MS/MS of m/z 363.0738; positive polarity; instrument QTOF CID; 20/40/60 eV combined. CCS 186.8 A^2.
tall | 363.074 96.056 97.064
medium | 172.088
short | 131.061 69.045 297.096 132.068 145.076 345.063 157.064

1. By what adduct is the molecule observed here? [M+H]+
2. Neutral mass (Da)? 362.0660
3. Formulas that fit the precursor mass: C13H13F3N4O3S (+1.3 ppm), C10H20ClFN4O3S2 (+4.4 ppm), C9H20FN4O4PS2 (+4.9 ppm); 151 CHNOPSFCl formulas within 10 ppm
4. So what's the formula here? C13H13F3N4O3S
5. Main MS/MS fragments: 96.056 C4H6N3+; 69.045 C3H5N2+
6. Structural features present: amide; sulfonamide; benzene ring; pyrazole; trifluoromethyl
7. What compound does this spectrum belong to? 4-[(1-methyl-1H-pyrazol-3-yl)sulfamoyl]-N-(2,2,2-trifluoroethyl)benzamide
8. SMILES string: Cn1ccc(NS(=O)(=O)c2ccc(C(=O)NCC(F)(F)F)cc2)n1
